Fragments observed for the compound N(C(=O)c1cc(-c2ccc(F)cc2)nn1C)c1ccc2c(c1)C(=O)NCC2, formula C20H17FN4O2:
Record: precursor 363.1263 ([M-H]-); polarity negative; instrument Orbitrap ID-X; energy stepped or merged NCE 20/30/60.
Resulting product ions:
41.9980:9[CNO-] 54.0342:33[C3H4N-] 100.0184:2[C7H2N-] 120.0245:6 132.0444:9[C8H6NO-] 175.0663:14[C10H8FN2-] 187.0498:100[C10H7N2O2-] 363.1239:54[C20H16FN4O2-]
